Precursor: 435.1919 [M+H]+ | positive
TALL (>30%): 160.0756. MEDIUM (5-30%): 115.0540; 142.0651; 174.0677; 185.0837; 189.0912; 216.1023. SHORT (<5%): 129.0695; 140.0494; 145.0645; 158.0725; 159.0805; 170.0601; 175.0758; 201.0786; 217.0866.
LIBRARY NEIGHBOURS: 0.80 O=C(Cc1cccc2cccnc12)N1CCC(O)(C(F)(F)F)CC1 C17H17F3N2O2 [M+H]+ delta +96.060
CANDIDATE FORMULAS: C25H26N2O5 (+1.0 ppm), C22H27FN2O6 (-1.6 ppm), C22H30ClF3O3 (+2.5 ppm), C13H26F4N8O2S (+2.5 ppm), C13H29F3N8OS2 (-2.7 ppm); 86 CHNOPSFCl formulas within 5 ppm
FORMULA: C25H26N2O5
SMILES: COC(=O)CC1c2cc(OC)c(OC)cc2CCN1C(=O)c1cc(C)c2ccccc2n1
INSTRUMENT: Orbitrap ID-X
COLLISION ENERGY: NCE 60%
